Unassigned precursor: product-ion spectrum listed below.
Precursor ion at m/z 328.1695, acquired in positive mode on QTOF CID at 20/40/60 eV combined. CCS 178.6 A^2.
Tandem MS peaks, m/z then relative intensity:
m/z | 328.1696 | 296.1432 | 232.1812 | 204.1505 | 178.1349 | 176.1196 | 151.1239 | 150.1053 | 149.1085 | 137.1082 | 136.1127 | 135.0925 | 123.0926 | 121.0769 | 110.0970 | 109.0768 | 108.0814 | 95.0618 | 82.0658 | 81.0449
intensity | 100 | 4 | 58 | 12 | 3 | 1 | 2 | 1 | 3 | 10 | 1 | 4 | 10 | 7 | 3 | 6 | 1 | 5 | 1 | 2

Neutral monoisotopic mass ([M+H]+): 328.1695 - 1.0073 = 327.1622 Da
Accurate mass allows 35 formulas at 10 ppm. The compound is C15H25N3O3S (+1.7 ppm, 5 rings plus double bonds).
My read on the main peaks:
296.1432 C14H22N3O2S+, loss of methanol (CH4O)
149.1085 C9H13N2+, loss of C6H13NO3S
137.1082 C8H13N2+, loss of C7H13NO3S
135.0925 C8H11N2+, loss of C7H15NO3S
123.0926 C7H11N2+, loss of C8H15NO3S
121.0769 C7H9N2+, loss of C8H17NO3S
109.0768 C6H9N2+, loss of C9H17NO3S
95.0618 C5H7N2+, loss of C10H19NO3S
Formula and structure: C15H25N3O3S; CCn1nccc1C1CCN(S(=O)(=O)C2(COC)CC2)CC1
